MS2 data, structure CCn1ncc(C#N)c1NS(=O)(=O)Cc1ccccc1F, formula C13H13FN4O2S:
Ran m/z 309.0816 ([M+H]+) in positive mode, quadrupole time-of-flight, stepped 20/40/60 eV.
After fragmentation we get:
83.029 10
109.045 100 C7H6F+
121.051 3 C5H5N4+
245.120 37
